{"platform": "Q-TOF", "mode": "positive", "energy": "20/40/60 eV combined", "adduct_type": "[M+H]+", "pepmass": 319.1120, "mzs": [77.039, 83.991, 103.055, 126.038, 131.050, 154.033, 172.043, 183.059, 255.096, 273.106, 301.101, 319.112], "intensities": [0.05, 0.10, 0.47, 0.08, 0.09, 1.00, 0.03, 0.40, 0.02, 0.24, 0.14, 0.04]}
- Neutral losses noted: H2O (water) to 301.101; CH2O2 (formic acid (or H2O + CO)) to 273.106
- Which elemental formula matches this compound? C16H18N2O3S
- Identify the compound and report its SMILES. c1cccc(C(CNC(=O)c2csc(C(C)C)n2)C(=O)O)c1
